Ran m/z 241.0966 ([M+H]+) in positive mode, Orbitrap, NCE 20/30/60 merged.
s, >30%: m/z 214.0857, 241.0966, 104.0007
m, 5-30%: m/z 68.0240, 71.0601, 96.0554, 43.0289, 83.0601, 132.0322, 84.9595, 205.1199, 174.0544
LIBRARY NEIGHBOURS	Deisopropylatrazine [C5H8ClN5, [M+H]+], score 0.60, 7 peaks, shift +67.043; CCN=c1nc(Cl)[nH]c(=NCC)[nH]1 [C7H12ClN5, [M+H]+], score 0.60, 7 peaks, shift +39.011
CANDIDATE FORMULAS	C9H13ClN6 (+1.3 ppm), C14H12N2O2 (-2.3 ppm), C6H14ClFN6O (-3.5 ppm); 7 CHNOPSFCl formulas within 5 ppm
FORMULA	C9H13ClN6
CLASS	Aminotriazines
SMILES	CCNc1nc(Cl)nc(NC(C)(C)C#N)n1
NAME	Cyanazine
